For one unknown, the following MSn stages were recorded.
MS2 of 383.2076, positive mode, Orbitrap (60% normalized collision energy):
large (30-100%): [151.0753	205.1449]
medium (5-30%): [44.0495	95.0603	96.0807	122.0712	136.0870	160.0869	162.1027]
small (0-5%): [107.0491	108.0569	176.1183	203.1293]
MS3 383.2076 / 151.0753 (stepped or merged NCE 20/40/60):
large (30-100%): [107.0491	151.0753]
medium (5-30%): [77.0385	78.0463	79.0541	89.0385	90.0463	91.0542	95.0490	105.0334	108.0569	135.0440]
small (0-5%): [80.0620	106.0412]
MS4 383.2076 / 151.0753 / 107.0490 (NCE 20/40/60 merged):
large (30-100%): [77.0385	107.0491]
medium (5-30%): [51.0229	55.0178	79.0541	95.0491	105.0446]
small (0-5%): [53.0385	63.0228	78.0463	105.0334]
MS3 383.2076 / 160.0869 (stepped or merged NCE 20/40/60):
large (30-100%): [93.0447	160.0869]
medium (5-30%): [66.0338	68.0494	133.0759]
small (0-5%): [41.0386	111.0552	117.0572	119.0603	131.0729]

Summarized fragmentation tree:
C21H27N4O3+, minus C12H16N4O gives C9H11O2+, minus C2H4O gives C7H7O+
C21H27N4O3+, minus C12H17NO3 gives C9H10N3+
ADDUCT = [M+H]+
FORMULA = C21H26N4O3
SMILES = COc1ccc(CC(=O)N2CC3CN(c4nccc(C)n4)CC3C2)cc1OC
